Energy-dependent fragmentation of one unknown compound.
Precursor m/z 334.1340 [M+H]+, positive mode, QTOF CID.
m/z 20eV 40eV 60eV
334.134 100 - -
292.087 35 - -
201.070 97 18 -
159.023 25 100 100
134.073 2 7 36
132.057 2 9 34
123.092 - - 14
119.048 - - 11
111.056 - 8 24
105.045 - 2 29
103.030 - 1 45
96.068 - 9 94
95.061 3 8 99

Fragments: 292.087 C12H14N5O2S+; 201.070 C8H13N2O2S+; 134.073 C7H8N3+; 132.057 C7H6N3+; 123.092 C7H11N2+; 105.045 C6H5N2+; 103.030 C6H3N2+; 96.068 C5H8N2+
Formula: C15H19N5O2S
Smiles: Cc1nn(C(C)C)c(C)c1S(=O)(=O)N(C)c1cc(C#N)ccn1
